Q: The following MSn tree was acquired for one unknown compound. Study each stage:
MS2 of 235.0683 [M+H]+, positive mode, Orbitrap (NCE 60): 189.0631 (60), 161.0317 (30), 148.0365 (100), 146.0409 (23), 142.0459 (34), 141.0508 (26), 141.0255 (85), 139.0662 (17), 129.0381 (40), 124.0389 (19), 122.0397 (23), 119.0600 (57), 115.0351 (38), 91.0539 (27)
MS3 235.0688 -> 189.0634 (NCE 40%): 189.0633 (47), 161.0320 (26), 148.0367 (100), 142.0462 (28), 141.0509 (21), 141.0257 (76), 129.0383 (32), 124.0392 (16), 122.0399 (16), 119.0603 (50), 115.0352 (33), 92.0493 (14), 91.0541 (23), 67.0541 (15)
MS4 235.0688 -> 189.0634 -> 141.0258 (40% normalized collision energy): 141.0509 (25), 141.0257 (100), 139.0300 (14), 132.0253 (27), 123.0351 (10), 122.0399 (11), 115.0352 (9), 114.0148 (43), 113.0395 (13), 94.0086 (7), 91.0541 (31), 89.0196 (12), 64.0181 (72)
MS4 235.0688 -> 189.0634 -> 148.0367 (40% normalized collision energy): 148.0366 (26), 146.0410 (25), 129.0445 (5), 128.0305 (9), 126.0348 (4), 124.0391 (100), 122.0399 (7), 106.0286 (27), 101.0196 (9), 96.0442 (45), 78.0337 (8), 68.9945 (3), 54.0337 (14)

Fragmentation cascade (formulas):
C9H10F3N2O2+ -(CH2O2)-> C8H8F3N2+ -(C2H5F)-> C6H3F2N2+
C9H10F3N2O2+ -(CH2O2)-> C8H8F3N2+ -(C2H3N)-> C6H5F3N+
FORMULA	C9H9F3N2O2
SMILES	FC(F)(F)c1nn(CC(=O)O)c2c1CCC2
